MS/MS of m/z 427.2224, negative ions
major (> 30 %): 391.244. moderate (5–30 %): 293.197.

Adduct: [M+Cl]-
Neutral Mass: 392.2536
Formula: C19H32N6O3
Fragments: 391.244 C19H31N6O3-
Class: Purines and purine derivatives
Smiles: CC(C)CCNC(=O)Cn1c(NCCC(C)C)nc2c1c(=O)n(C)c(=O)n2C
Instrument: Orbitrap ID-X
Collision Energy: NCE 20%
